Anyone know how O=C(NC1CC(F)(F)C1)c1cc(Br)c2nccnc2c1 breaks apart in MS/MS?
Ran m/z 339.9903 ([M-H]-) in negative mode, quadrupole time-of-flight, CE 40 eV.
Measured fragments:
ProductMz;height
78.918;100
94.035;5
153.946;5
158.016;2
Collision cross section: 186.9
